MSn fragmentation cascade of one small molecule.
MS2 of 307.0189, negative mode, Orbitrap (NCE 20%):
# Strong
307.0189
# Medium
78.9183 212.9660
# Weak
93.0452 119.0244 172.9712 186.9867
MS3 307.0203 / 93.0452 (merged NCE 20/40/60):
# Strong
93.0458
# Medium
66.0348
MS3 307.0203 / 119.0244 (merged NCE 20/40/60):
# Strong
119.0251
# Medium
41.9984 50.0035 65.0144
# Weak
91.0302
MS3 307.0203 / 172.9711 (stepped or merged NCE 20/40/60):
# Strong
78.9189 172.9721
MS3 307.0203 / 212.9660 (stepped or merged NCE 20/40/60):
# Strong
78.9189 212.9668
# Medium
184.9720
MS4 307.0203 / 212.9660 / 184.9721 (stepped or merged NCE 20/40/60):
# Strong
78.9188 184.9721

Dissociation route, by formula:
C12H12BrN4O-, minus C7H7BrN2O gives C5H5N2-
C12H12BrN4O-, minus C6H9BrN2 gives C6H3N2O-
C12H12BrN4O-, minus C7H6N2O gives C5H6BrN2-
C12H12BrN4O-, minus C5H6N2 gives C7H6BrN2O-, minus CO gives C6H6BrN2-
ADDUCT: [M-H]-
FORMULA: C12H13BrN4O
SMILES: Cc1nn(CC(=O)Nc2cccnc2)c(C)c1Br
